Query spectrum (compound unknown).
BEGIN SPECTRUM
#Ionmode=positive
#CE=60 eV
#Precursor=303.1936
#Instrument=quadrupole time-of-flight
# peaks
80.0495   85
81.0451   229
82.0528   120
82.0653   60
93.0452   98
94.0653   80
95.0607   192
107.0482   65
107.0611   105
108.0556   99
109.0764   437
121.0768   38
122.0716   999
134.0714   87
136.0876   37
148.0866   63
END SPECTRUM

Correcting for [M+H]+, the parent compound comes out at 303.1936 - 1.0073 = 302.1863 Da.
Within 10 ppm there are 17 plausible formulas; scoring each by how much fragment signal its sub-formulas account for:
C12H23FN6O2 -1.1 ppm, 95%
C15H22N6O +2.7 ppm, 100%
C13H27N4O2P -2.8 ppm, 95%
C12H26N6OS -8.5 ppm, 95%
The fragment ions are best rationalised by C15H22N6O (delta +2.7 ppm, RDBE 8).
Fragment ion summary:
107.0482 C7H7O+, loss of C8H16N6
94.0653 C6H8N+, loss of C9H15N5O
82.0528 C4H6N2+, loss of C11H17N4O
81.0451 C4H5N2+, loss of C11H18N4O
80.0495 C5H6N+, loss of C10H17N5O
Fragment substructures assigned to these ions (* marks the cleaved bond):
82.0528 *c1ccn(C)n1
81.0451 *c1ccn(C)n1
This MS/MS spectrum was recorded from Cc1c(C(=O)N2CC(C)(C)CC2C)nnn1-c1ccn(C)n1, which has the formula C15H22N6O.
